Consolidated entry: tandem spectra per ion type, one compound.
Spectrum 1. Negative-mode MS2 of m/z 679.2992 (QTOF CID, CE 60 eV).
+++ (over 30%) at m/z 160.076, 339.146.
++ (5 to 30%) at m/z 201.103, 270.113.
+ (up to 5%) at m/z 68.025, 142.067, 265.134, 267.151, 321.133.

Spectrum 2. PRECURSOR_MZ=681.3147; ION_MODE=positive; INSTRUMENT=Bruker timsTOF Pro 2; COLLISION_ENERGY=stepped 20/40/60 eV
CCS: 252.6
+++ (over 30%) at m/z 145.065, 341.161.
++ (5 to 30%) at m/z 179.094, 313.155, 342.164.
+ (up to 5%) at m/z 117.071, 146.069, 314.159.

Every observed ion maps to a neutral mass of 340.1532 from 679.2992 as [2M-H]-, 340.1537 from 681.3147 as [2M+H]+.
Which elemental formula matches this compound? C18H20N4O3. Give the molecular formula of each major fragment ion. from the [2M-H]- precursor, 339.146 C18H19N4O3-, 270.113 C16H16NO3-, 160.076 C10H10NO-. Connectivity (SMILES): O=C(NC1CC(C(=O)O)CC1n1ccnn1)c1ccc2c(c1)CCC2.
